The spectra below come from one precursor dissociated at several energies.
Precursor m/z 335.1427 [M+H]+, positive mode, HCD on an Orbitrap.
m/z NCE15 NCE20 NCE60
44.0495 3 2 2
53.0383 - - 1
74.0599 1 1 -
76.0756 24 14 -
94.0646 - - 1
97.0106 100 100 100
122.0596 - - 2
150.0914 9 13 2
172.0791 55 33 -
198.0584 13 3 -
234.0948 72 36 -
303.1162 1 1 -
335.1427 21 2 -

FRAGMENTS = 198.0584 C9H12NO2S+; 172.0791 C8H14NOS+; 97.0106 C5H5S+; 76.0756 C3H10NO+
FORMULA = C17H22N2O3S
SMILES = N(C(=O)N(CCOC)Cc1ccsc1)c1ccccc1OCC
